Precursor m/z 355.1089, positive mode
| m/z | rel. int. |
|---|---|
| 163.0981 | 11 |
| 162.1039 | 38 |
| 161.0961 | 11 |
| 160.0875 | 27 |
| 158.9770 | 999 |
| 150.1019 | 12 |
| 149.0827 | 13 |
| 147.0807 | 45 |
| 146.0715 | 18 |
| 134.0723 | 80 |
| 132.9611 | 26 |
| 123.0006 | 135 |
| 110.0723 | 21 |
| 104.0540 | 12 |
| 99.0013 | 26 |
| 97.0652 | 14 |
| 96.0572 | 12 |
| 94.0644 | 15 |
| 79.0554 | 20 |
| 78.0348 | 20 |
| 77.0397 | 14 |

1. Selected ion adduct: [M+H]+
2. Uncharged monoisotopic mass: 354.1014
3. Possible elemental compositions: C16H20Cl2N4O (+0.6 ppm), C17H20FO5P (-4.6 ppm), C11H14N8O6 (-5.7 ppm), C11H19F5N2O3S (-5.7 ppm); 110 CHNOPSFCl formulas within 10 ppm
4. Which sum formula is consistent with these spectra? C16H20Cl2N4O
5. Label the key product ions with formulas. 158.9770 C7H5Cl2+, 123.0006 C7H4Cl+
6. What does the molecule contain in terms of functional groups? alcohol; secondary amine; benzene ring; aryl chloride
7. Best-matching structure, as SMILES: Cc1nnc(C2CC(O)C(CNCc3ccc(Cl)c(Cl)c3)C2)[nH]1
8. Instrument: Bruker timsTOF Pro 2
9. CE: 60 eV
10. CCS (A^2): 191.4
